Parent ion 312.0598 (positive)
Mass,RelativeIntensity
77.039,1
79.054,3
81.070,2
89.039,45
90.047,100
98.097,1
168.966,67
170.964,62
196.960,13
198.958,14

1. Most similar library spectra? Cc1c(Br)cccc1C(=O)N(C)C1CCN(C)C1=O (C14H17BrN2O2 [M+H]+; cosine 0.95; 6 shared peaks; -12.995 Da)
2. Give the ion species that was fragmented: [M+H]+
3. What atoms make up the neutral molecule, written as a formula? C14H18BrNO2
4. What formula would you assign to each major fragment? 196.960 C8H6BrO+, 168.966 C7H6Br+, 90.047 C7H6+, 89.039 C7H5+, 79.054 C6H7+
5. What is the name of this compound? [1-(3-bromo-5-methylbenzoyl)-2-methylpyrrolidin-2-yl]methanol
6. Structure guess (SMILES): Cc1cc(Br)cc(C(=O)N2CCCC2(C)CO)c1
7. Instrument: Bruker timsTOF Pro 2
8. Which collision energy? 60 eV
9. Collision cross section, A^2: 166.4
